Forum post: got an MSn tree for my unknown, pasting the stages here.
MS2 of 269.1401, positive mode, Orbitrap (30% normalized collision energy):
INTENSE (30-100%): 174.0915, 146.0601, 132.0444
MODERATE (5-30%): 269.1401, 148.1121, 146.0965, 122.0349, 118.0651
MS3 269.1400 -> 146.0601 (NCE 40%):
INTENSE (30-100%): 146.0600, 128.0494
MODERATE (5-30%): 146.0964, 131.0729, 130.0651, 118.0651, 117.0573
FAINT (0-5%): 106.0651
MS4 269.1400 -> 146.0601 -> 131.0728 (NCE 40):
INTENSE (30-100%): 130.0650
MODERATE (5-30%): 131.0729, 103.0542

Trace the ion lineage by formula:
C15H17N4O+ -(C6H9N3)-> C9H8NO+
How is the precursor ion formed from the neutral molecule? [M+H]+
Q: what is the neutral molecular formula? C15H16N4O
What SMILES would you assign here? c1ccc2c(c1)CCCCN2C(=O)Nc1cccnn1
